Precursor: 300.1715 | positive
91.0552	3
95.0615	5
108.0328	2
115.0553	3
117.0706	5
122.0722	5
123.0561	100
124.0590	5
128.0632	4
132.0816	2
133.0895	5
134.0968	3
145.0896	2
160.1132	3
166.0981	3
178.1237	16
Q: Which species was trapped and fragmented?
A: [M+H]+
Q: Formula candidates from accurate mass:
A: C15H26NO3P (-2.7 ppm), C17H21N3O2 (+2.8 ppm), C14H25ClF3N (+4.9 ppm), C12H21F4N3O (+7.2 ppm); 21 CHNOPSFCl formulas within 10 ppm
Q: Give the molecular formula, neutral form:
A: C17H21N3O2
Q: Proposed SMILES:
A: CCc1nc[nH]c1C(=O)N1CCOC(C)(c2ccccc2)C1
Q: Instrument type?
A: Bruker timsTOF Pro 2
Q: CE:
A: 40 eV
Q: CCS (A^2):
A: 169.5
